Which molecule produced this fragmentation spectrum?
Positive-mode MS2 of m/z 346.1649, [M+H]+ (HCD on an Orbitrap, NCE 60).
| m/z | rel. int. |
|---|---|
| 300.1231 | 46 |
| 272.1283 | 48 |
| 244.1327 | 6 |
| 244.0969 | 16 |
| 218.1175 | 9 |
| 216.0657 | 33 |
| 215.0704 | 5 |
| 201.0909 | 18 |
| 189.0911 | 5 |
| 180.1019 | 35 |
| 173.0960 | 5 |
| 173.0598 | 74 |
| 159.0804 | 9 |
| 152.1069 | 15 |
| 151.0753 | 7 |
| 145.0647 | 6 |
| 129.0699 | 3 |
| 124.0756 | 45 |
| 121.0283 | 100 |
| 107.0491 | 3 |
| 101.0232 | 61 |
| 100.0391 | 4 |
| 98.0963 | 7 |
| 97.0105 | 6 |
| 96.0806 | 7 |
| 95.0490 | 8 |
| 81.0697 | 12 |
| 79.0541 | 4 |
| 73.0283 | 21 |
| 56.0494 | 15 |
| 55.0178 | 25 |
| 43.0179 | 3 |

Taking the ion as [M+H]+, the neutral mass is 346.1649 - 1.0073 = 345.1576 Da.
24 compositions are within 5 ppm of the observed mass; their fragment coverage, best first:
C19H23NO5 0.0 ppm, 99%
C17H25F2NO2S +0.6 ppm, 85%
C12H20FN7O4 +4.5 ppm, 83%
C19H23NO5 accounts for the largest share of fragment intensity and is selected (0.0 ppm, RDBE 9).
Interpreting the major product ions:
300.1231 C17H18NO4+, loss of ethanol (C2H6O)
272.1283 C16H18NO3+, loss of C3H6O2
173.0598 C11H9O2+, loss of C8H15NO3
121.0283 C7H5O2+, loss of C12H19NO3
101.0232 C4H5O3+, loss of C15H19NO2
Portions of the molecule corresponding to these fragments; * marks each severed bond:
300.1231 *C(=O)CCC(=O)N1CCC2(CC1)CC(=O)c1ccccc1O2
272.1283 *CCC(=O)N1CCC2(CC1)CC(=O)c1ccccc1O2
121.0283 *Oc1ccccc1C(*)=O
101.0232 *OC(=O)CCC(*)=O
Taken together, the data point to CCOC(=O)CCC(=O)N1CCC2(CC1)CC(=O)c1ccccc1O2 (C19H23NO5).
